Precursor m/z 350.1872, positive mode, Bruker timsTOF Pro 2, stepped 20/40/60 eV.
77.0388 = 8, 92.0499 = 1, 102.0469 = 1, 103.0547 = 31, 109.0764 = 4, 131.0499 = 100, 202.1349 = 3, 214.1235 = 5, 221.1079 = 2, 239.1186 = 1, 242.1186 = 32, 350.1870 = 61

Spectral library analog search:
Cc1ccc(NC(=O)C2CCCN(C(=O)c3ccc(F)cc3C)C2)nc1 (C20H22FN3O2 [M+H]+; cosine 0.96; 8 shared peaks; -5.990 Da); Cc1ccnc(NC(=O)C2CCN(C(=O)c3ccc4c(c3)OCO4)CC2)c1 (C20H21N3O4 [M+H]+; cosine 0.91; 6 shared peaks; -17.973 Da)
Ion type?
[M+H]+
What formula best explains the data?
C21H23N3O2
Elemental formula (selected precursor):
C21H24N3O2+
Major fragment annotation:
242.1186 C15H16NO2+, 214.1235 C14H16NO+, 131.0499 C9H7O+, 103.0547 C8H7+, 77.0388 C6H5+
Functional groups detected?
amide, benzene ring, pyridine, piperidine
In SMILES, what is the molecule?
c1(C)ccc(NC(=O)C2CCCN(C(=O)c3ccc(C=C)cc3)C2)nc1
